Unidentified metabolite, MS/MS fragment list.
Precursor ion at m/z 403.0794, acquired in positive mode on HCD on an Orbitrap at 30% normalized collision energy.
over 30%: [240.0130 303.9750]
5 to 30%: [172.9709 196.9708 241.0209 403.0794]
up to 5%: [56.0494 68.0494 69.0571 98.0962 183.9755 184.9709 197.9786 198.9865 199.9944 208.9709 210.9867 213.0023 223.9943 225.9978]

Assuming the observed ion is [M+H]+, M is 403.0794 - 1.0073 = 402.0721 Da.
Elemental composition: C15H23BrN4O2S, -1.0 ppm, RDBE 6.
Fragment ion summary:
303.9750 C9H11BrN3O2S+, loss of C6H13N
240.0130 C9H11BrN3+, loss of C6H13NO2S
213.0023 C8H10BrN2+, loss of C7H14N2O2S
196.9708 C7H6BrN2+, loss of C8H18N2O2S
184.9709 C6H6BrN2+, loss of C9H18N2O2S
172.9709 C5H6BrN2+, loss of C10H18N2O2S
Matched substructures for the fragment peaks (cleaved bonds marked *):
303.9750 *S(=O)(=O)N1CCN(c2ccc(Br)cn2)CC1
240.0130 *N1CCN(c2ccc(Br)cn2)CC1
172.9709 *N(*)c1ccc(Br)cn1
Structure: CC1CCN(S(=O)(=O)N2CCN(c3ccc(Br)cn3)CC2)CC1 (C15H23BrN4O2S).
